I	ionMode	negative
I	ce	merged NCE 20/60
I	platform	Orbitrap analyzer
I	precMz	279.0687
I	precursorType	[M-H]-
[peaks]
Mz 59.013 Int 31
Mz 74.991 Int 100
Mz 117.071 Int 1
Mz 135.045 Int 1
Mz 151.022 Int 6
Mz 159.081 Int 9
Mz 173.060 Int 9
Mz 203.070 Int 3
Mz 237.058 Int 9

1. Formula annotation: C14H16O4S
2. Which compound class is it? Organooxygen compounds / Carbonyl compounds
3. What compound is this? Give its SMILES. CC(=O)SCC(CC(=O)c1ccc(C)cc1)C(=O)O
4. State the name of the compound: Esonarimod
